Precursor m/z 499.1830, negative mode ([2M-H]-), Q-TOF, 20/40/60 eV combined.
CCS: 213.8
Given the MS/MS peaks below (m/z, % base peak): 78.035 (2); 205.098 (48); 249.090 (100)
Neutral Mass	250.0954
Formula	C12H14N2O4
Smiles	CC1(NC(=O)c2ccnc(C(=O)O)c2)CCOC1
